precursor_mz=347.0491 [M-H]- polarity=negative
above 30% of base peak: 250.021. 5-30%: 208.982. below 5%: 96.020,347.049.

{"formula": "C14H13ClN6OS", "fragments": "250.021 C11H9ClN3S-; 96.020 C3H2N3O-", "smiles": "C=CCn1c(SCc2nc(=O)[nH][nH]2)nnc1-c1cccc(Cl)c1", "instrument": "Bruker timsTOF Pro 2", "collision_energy": "20 eV", "ccs": "176.4"}
